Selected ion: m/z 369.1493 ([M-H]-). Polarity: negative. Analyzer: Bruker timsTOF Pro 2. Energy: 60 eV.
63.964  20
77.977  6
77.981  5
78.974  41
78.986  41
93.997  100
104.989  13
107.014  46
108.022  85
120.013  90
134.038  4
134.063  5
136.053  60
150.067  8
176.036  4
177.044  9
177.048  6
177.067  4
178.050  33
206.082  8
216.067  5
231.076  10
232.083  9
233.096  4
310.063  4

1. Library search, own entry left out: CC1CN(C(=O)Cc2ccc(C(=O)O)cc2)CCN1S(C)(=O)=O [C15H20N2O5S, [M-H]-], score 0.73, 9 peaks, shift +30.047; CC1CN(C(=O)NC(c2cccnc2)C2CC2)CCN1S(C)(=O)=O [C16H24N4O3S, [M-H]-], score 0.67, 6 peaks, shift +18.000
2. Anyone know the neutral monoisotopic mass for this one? 370.1562
3. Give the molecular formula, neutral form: C17H26N2O5S
4. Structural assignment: CCOc1ccc(OCC)c(C(=O)N2CCC(NS(C)(=O)=O)CC2)c1
5. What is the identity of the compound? N-[1-(2,5-diethoxybenzoyl)piperidin-4-yl]methanesulfonamide
